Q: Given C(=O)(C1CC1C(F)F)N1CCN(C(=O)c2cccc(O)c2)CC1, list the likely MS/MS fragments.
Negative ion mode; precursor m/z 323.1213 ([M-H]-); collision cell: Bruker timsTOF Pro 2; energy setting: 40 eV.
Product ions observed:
S, above 30% of base peak: m/z 283.110 162.056
M, 5-30%: m/z 323.122 231.077 205.098 203.082 120.045 93.035
